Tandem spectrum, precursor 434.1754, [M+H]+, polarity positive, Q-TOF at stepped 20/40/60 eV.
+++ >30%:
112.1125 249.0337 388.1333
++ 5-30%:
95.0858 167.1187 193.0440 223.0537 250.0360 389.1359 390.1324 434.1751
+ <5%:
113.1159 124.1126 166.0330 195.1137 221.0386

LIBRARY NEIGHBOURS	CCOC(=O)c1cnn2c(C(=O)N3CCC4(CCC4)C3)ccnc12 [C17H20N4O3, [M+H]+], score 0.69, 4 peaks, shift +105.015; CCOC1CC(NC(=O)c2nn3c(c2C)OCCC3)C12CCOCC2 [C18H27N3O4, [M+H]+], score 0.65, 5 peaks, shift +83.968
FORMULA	C21H27N3O5S
FRAGMENTS	388.1333 C19H22N3O4S+; 223.0537 C10H11N2O2S+; 195.1137 C10H15N2O2+; 193.0440 C9H9N2OS+; 167.1187 C9H15N2O+; 124.1126 C8H14N+; 112.1125 C7H14N+; 95.0858 C7H11+
GROUPS	ester; amide; imide; urea; thiophene
SMILES	CCOC(=O)c1c(NC(=O)CN2C(=O)NC3(CCC(C)CC3)C2=O)sc2c1CCC2
